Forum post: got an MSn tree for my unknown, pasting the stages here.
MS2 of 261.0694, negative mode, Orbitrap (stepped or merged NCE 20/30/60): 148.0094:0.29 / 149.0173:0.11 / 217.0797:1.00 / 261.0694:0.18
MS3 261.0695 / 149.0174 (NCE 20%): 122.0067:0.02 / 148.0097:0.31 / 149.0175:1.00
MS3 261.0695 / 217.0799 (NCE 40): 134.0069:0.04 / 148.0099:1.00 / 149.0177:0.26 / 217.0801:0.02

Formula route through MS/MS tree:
C13H13N2O2S-, minus C6H8O2 gives C7H5N2S-
C13H13N2O2S-, minus CO2 gives C12H13N2S-
adduct: [M-H]-
formula: C13H14N2O2S
smiles: c1cccc2sc(N3CCCC(C(=O)O)C3)nc12
